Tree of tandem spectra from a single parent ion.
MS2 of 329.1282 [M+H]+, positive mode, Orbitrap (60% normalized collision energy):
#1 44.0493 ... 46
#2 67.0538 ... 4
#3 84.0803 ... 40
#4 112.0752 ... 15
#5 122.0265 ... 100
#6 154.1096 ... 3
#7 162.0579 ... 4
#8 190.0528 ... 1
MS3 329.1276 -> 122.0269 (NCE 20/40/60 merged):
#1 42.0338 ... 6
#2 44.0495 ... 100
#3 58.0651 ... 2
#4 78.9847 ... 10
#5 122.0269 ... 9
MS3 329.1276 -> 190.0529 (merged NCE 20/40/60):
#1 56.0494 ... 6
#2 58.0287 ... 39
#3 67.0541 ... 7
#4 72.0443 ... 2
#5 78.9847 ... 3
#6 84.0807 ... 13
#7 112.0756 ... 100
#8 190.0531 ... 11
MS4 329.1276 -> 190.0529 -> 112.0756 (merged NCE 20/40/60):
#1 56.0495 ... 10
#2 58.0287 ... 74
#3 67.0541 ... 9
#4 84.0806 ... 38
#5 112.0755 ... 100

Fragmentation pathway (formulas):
C13H21N4O4S+ -(C10H13N3O2)-> C3H8NO2S+
C13H21N4O4S+ -(C6H9N3O)-> C7H12NO3S+ -(CH2O2S)-> C6H10NO+
Formula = C13H20N4O4S
Smiles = C(C(=O)N1CCCC(Oc2cccnn2)C1)N(C)S(C)(=O)=O
